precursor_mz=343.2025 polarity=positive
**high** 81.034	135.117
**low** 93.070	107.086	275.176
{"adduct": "[M+H]+", "formula": "C20H26N2O3", "fragments": "135.117 C10H15+; 93.070 C7H9+; 81.034 C5H5O+", "smiles": "O=C(NC12CC3CC(CC(C3)C1)C2)C1CC(=O)N(Cc2ccco2)C1", "instrument": "Bruker timsTOF Pro 2", "collision_energy": "40 eV", "ccs": "187.9"}
